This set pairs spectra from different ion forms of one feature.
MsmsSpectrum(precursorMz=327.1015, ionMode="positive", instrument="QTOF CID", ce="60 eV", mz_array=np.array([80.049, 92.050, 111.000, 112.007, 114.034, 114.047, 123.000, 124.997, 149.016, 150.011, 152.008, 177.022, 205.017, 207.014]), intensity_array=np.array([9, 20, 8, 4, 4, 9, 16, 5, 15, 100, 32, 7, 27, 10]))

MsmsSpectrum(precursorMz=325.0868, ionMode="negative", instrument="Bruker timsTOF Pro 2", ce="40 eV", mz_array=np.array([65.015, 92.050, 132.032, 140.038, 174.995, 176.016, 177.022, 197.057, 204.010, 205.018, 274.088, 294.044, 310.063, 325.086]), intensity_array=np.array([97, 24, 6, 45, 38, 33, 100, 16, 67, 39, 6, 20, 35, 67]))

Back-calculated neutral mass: 326.0942 from 327.1015 as [M+H]+, 326.0941 from 325.0868 as [M-H]-.
formula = C17H15ClN4O
fragments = from the [M-H]- precursor, 310.063 C16H11ClN4O-; 205.018 C10H6ClN2O-; 204.010 C10H5ClN2O-; 140.038 C9H4N2-; 65.015 C3HN2-
name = 3-(4-chlorophenyl)-N-methyl-N-[(pyridin-2-yl)methyl]-1H-pyrazole-5-carboxamide
smiles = CN(Cc1ccccn1)C(=O)c1cc(-c2ccc(Cl)cc2)n[nH]1
